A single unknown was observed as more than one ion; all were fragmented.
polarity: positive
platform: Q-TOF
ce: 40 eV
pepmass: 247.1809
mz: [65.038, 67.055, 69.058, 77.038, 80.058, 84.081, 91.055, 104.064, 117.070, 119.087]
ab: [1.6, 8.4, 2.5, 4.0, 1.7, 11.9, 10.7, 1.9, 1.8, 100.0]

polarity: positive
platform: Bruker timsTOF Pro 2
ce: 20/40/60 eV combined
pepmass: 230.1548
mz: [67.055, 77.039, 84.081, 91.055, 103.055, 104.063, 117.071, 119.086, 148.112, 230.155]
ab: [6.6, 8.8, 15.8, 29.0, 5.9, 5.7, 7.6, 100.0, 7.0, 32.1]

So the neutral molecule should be 246.1736 from 247.1809 as [M+H]+, 246.1741 from 230.1548 as [M+H-NH3]+.
{"formula": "C15H22N2O", "fragments": "from the [M+H-NH3]+ precursor, 119.086 C9H11+, 117.071 C9H9+, 91.055 C7H7+, 84.081 C5H10N+, 77.039 C6H5+", "smiles": "Cc1ccc(C)c(CC(=O)NCC(N)C2CC2)c1"}
